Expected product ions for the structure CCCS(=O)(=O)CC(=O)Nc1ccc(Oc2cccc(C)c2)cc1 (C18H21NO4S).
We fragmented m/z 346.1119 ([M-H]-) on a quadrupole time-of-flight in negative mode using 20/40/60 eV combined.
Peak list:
strong (>30%): 121.0330 [C4H9O2S-] 78.9861 [CH3O2S-]
medium (5-30%): 346.1117 [C18H20NO4S-] 147.0121 [C5H7O3S-] 63.9627 [O2S-]
weak (<5%): 77.9780 [CH2O2S-]
CCS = 191.4
